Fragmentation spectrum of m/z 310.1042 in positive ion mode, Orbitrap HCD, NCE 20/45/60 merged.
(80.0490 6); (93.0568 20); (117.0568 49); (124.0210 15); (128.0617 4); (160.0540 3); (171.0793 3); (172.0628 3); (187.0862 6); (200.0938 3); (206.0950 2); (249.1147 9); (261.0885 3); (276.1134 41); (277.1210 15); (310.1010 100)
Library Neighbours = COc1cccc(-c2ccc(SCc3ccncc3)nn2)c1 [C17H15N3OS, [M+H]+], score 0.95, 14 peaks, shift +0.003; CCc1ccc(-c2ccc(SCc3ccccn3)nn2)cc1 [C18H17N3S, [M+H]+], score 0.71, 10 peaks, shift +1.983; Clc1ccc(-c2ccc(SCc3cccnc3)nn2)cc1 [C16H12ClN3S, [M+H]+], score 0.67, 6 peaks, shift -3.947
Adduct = [M+H]+
Formula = C16H14F3NO2
Precursor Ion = C16H15F3NO2+
Fragments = 117.0568 C8H7N+; 93.0568 C6H7N+
Groups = secondary amine; benzene ring; trifluoromethyl
Smiles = FC(F)(F)c1ccccc1CNCc1ccc2c(c1)OCO2
Name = 1-(1,3-benzodioxol-5-yl)-N-[2-(trifluoromethyl)benzyl]methanamine
